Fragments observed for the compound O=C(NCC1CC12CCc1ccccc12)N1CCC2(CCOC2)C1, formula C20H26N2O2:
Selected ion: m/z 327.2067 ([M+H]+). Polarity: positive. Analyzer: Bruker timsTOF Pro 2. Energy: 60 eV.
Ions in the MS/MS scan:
mz,intensity
77.0385,52
79.0542,42
81.0703,54
91.0543,52
93.0700,20
115.0546,46
126.0553,17
127.0552,16
128.0619,63
128.1073,20
129.0701,100
142.0785,27
CCS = 174.2
